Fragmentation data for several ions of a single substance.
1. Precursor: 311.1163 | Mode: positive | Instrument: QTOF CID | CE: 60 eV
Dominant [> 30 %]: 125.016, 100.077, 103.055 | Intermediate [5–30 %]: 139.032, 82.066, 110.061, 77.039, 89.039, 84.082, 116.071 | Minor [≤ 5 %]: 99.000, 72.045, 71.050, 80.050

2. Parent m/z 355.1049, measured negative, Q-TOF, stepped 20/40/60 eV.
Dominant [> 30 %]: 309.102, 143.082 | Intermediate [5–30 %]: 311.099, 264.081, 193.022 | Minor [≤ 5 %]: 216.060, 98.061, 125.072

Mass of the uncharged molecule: 310.1090 from 311.1163 as [M+H]+, 310.1067 from 355.1049 as [M+HCOO]-.
1. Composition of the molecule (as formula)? C15H19ClN2O3
2. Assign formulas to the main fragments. from the [M+H]+ precursor, 139.032 C8H8Cl+, 125.016 C7H6Cl+, 103.055 C8H7+, 100.077 C5H10NO+, 82.066 C5H8N+
3. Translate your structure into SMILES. NC(=O)C1(O)CCCN(C(=O)CCc2ccc(Cl)cc2)C1
